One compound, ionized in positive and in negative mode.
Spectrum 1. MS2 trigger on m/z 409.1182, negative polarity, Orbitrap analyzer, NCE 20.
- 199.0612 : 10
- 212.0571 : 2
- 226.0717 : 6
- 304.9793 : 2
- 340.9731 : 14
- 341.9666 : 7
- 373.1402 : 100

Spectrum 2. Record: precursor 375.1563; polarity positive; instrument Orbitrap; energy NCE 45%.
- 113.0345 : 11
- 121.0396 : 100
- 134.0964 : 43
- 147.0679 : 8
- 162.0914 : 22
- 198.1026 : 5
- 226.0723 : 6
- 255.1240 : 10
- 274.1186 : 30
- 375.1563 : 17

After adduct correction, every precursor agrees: 374.1488 from 409.1182 as [M+Cl]-, 374.1490 from 375.1563 as [M+H]+.
1. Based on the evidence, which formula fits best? C20H18N6O2
2. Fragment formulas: from the [M+Cl]- precursor, 373.1402 C20H17N6O2-
3. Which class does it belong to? Benzenoids > Benzene and substituted derivatives > Anilides
4. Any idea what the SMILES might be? Cc1ccc(C)c(NC(=O)Cn2cnc(-c3noc(-c4ccncc4)n3)c2)c1
